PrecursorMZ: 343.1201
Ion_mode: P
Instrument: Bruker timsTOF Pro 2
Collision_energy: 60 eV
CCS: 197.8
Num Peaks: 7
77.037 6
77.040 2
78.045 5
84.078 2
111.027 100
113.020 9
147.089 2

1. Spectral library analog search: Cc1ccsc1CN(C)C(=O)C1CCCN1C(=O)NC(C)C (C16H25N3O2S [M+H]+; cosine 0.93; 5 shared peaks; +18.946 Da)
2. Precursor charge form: [M+Na]+
3. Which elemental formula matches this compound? C15H20N4O2S
4. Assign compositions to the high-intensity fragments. 111.027 C6H7S+, 78.045 C6H6+
5. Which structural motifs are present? ester; methoxy; tertiary amine; piperidine; thiophene
6. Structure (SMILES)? COC(=O)c1cn(C2CCN(Cc3ccc(C)s3)CC2)nn1
